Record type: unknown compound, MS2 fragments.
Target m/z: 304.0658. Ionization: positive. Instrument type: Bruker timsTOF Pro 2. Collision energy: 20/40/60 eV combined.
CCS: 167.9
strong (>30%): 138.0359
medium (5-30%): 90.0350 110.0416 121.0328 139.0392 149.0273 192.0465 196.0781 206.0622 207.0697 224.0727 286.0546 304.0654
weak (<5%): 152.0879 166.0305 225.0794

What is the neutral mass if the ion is [M+H]+? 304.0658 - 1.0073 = 303.0585 Da.
51 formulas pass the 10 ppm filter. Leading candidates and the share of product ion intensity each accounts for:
C11H12F2N3O3P +0.3 ppm, 100%
C12H14FNO5S +2.8 ppm, 100%
C8H13F3N3O4P -3.5 ppm, 100%
C12H17NO4S2 -4.5 ppm, 100%
Coverage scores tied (C12H14FNO5S, C12H17NO4S2); formula set to C12H14FNO5S (+2.8 ppm, RDBE 6).
Assigned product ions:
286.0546 C12H13FNO4S+, loss of water (H2O)
224.0727 C11H11FNO3+, loss of CH4O2S
206.0622 C11H9FNO2+, loss of CH6O3S
196.0781 C10H14NOS+, loss of C2HFO4
192.0465 C10H7FNO2+, loss of C2H8O3S
149.0273 C5H9O3S+, loss of C7H6FNO2
138.0359 C7H5FNO+, loss of C5H10O4S
121.0328 C4H9O2S+, loss of C8H6FNO3
110.0416 C6H5FN+, loss of C6H10O5S
Annotation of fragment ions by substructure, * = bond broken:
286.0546 *C(=O)c1ccc(F)c(NC(=O)C(C)(C)S(C)(=O)=O)c1
224.0727 *C(C)(C)C(=O)Nc1cc(C(=O)O)ccc1F
206.0622 *C(=O)c1ccc(F)c(NC(=O)C(*)(C)C)c1
149.0273 *C(=O)C(C)(C)S(C)(=O)=O
Answer: C12H14FNO5S, CC(C)(C(=O)Nc1cc(C(=O)O)ccc1F)S(C)(=O)=O
